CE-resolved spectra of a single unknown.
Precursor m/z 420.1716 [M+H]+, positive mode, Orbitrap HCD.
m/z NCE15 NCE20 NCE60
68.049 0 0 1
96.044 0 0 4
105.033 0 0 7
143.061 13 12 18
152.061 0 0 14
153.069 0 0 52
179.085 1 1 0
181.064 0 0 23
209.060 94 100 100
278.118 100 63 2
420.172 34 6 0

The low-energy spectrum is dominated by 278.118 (C18H16NO2+), the high-energy spectrum by 209.060 (C14H9O2+).
1. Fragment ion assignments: 278.118 C18H16NO2+; 209.060 C14H9O2+; 181.064 C13H9O+; 153.069 C12H9+; 152.061 C7H7FN3+; 143.061 C9H7N2+
2. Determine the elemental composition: C24H22FN3O3
3. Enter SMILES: CCc1ncnc(OC2CCN(C(=O)c3ccccc3C(=O)c3ccccc3)C2)c1F
